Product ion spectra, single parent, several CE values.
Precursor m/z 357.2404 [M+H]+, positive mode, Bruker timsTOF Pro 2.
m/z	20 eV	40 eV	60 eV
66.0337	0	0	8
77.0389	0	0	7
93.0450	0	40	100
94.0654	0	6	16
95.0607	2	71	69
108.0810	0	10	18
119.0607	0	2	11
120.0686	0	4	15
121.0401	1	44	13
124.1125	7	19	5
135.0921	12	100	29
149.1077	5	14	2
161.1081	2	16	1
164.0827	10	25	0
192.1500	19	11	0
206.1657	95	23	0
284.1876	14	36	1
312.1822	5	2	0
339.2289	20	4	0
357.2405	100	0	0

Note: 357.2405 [C19H29N6O+] is the top peak at low CE, replaced by 93.0450 [C5H5N2+] once the energy is high.
Main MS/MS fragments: 339.2289 C19H27N6+, 284.1876 C16H22N5+, 206.1657 C12H20N3+, 192.1500 C11H18N3+, 164.0827 C8H10N3O+, 161.1081 C10H13N2+, 149.1077 C9H13N2+, 135.0921 C8H11N2+
Predicted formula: C19H28N6O
Connectivity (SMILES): CCN1CCCC(CN(C)C(=O)c2cnc(C)cn2)C1c1cnn(C)c1
Assigned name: N-{[(2R,3S)-1-ethyl-2-(1-methyl-1H-pyrazol-4-yl)piperidin-3-yl]methyl}-N,5-dimethylpyrazine-2-carboxamide
